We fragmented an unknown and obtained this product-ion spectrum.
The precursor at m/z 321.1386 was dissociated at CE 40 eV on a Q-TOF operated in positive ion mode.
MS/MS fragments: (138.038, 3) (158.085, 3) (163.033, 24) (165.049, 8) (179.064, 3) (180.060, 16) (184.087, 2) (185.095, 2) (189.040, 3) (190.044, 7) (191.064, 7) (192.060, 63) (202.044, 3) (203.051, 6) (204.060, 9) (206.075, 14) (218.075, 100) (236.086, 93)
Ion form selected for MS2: [M+H]+
Molecular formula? C15H20N4O2S
Proposed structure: s1c(C)c(C)c2c(N3CC(OC(=O)NC(C)C)C3)ncnc12
Title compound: 1-{5,6-dimethylthieno[2,3-d]pyrimidin-4-yl}azetidin-3-yl N-(propan-2-yl)carbamate
